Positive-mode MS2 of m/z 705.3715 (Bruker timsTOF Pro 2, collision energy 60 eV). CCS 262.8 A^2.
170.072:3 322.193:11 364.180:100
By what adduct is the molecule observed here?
[2M+Na]+
Neutral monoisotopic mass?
341.1915
Neutral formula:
C17H25F2N3O2
Elemental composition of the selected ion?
C34H50F4N6NaO4+
Which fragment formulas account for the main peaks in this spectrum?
364.180 C17H25F2N3NaO2+; 322.193 C17H25FN3O2+; 170.072 C7H9FN3O+
Structure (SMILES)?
CCOC1CC(N(C)C(=O)c2cnn(C)c2C(F)F)C12CCCC2
